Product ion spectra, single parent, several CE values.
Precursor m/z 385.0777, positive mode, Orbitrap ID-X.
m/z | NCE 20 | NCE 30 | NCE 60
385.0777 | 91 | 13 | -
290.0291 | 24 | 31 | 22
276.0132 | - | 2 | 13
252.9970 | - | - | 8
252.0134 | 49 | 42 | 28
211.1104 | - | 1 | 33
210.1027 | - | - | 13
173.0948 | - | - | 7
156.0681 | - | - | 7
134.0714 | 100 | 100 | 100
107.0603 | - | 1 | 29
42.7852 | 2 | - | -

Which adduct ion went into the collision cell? [M+H]+. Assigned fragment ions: 290.0291 C13H13BrN3+; 276.0132 C12H11BrN3+; 252.0134 C10H11BrN3+; 211.1104 C13H13N3+; 210.1027 C13H12N3+; 134.0714 C7H8N3+; 107.0603 C6H7N2+. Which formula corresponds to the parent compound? C17H17BrN6. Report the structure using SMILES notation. Cc1nc2nc(NC3CN(c4cnccn4)C3)ccc2c(C)c1Br. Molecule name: 6-bromo-5,7-dimethyl-N-[1-(pyrazin-2-yl)azetidin-3-yl]-1,8-naphthyridin-2-amine.
